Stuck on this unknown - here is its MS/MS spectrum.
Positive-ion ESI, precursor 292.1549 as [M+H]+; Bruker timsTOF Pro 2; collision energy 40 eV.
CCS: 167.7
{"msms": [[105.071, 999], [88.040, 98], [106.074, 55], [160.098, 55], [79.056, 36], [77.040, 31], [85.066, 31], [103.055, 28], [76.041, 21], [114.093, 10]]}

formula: C16H21NO4
smiles: Cc1cccc(CC(=O)N(CC(=O)O)C2CCOCC2)c1
